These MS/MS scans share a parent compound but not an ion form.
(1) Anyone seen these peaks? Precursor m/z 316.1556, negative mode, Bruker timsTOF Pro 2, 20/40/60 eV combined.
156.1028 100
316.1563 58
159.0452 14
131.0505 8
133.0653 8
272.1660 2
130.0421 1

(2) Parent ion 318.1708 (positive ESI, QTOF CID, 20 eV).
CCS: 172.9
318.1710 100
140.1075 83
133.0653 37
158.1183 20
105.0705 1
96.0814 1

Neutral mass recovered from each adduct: 317.1629 from 316.1556 as [M-H]-, 317.1635 from 318.1708 as [M+H]+.
Q: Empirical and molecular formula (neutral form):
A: C18H23NO4
Q: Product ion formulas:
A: from the [M-H]- precursor, 159.0452 C10H7O2-, 156.1028 C8H14NO2-, 133.0653 C9H9O-, 131.0505 C9H7O-
Q: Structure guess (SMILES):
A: O=C(O)CCC1CCCN(C(=O)C2CCOc3ccccc32)C1
